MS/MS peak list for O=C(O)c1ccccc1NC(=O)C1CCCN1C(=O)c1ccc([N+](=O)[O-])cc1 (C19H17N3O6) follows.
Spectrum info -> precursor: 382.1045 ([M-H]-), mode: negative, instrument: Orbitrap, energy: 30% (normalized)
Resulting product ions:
45.9933 19 NO2-
122.0248 10 C6H4NO2-
136.0404 17 C7H6NO2-
191.0823 12 C10H11N2O2-
219.0769 100 C11H11N2O3-
241.0610 11 C13H9N2O3-
245.0558 16 C12H9N2O4-
382.1021 24
